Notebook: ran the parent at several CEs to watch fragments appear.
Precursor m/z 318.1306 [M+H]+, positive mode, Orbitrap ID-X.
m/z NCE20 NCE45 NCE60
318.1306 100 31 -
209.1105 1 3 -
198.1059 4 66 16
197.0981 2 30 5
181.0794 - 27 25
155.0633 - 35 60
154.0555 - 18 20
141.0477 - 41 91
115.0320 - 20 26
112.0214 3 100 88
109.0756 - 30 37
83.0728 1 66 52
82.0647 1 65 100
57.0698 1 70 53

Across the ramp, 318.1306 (C13H24N3O2S2+) is the base peak at the low end and 82.0647 (C5H8N+) at the high end.
Top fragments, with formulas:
198.1059 C9H16N3S+; 197.0981 C9H15N3S+; 181.0794 C9H13N2S+; 155.0633 C7H11N2S+; 154.0555 C7H10N2S+; 141.0477 C6H9N2S+; 115.0320 C4H7N2S+; 112.0214 C5H6NS+
Which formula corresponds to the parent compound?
C13H23N3O2S2
Candidate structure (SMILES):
CCCCS(=O)(=O)N1CCC(c2nnc(CC)s2)CC1
